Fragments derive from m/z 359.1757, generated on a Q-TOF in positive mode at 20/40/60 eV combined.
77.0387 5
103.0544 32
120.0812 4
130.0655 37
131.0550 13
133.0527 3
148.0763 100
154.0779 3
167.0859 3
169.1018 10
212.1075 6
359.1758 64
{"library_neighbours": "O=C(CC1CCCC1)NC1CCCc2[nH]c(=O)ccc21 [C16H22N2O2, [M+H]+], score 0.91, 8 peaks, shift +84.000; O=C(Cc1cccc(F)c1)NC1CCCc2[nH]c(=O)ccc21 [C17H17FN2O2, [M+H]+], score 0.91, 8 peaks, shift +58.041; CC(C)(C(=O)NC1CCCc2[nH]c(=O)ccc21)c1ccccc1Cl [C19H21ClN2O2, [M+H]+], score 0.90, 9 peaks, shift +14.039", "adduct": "[M+H]+", "candidate_formulas": "C23H22N2O2 (+0.8 ppm), C14H31ClN2O4S (-2.5 ppm), C15H29ClF2N2OS (+7.6 ppm); 65 CHNOPSFCl formulas within 10 ppm", "formula": "C23H22N2O2", "fragments": "212.1075 C14H14NO+, 169.1018 C13H13+, 154.0779 C12H10+, 148.0763 C9H10NO+, 133.0527 C8H7NO+, 130.0655 C9H8N+, 120.0812 C8H10N+, 77.0387 C6H5+", "diagnostic_ions": "77.0387 = phenyl", "smiles": "Cc1cccc(-c2cccc(C(=O)NC3CCCc4[nH]c(=O)ccc43)c2)c1"}
